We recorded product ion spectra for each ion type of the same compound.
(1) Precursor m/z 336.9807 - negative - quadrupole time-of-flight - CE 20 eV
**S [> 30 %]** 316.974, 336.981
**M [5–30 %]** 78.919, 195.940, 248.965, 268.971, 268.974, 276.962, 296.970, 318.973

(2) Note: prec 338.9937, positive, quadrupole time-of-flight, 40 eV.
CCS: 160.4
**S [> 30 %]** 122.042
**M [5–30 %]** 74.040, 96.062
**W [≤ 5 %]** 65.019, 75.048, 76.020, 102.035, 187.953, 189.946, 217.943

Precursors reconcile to 337.9880 from 336.9807 as [M-H]-; 337.9864 from 338.9937 as [M+H]+.
Formula: C11H10BrF3N2O2
Fragments: from the [M+H]+ precursor, 122.042 C4H6F2NO+, 102.035 C4H5FNO+, 96.062 C3H8F2N+, 74.040 C3H5FN+, 65.019 C2H3F2+
Smiles: CN(CC(F)F)C(=O)C(=O)Nc1cc(Br)ccc1F
